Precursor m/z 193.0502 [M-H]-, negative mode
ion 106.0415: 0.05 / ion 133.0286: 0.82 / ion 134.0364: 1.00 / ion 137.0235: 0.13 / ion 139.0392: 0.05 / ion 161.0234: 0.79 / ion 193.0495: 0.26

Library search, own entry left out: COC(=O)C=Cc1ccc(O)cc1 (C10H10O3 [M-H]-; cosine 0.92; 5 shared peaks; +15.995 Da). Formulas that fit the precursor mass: C5H11ClN4O2 (+2.2 ppm), C10H10O4 (-2.2 ppm), C11H11FS (+4.8 ppm); 4 CHNOPSFCl formulas within 5 ppm. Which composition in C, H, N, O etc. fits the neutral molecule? C10H10O4. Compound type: Phenylpropanoids and polyketides / Cinnamic acids and derivatives. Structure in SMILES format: COC(=O)C=Cc1ccc(O)c(O)c1. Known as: Methyl caffeate. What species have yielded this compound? Actaea racemosa, Phellodendron chinense, among others. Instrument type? Orbitrap ID-X. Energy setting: NCE 45%.
